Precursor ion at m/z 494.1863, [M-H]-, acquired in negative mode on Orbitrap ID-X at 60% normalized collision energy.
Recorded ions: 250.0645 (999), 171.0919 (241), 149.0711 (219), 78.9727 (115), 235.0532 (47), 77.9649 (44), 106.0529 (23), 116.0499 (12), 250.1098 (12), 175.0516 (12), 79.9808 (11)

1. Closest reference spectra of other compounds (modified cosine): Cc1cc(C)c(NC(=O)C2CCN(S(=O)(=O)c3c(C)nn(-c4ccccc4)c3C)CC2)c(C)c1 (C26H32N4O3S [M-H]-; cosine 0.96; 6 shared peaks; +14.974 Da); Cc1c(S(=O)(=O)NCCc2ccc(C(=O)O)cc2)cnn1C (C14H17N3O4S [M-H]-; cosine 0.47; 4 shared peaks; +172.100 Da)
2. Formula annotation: C25H29N5O4S
3. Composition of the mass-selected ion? C25H28N5O4S-
4. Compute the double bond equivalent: 14
5. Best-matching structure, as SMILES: CC(=O)Nc1ccc(NC(=O)C2CCN(S(=O)(=O)c3c(C)nn(-c4ccccc4)c3C)CC2)cc1
6. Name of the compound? 1-[(3,5-DIMETHYL-1-PHENYL-1H-PYRAZOL-4-YL)SULFONYL]-N-(4-ACETAMIDOPHENYL)PIPERIDINE-4-CARBOXAMIDE
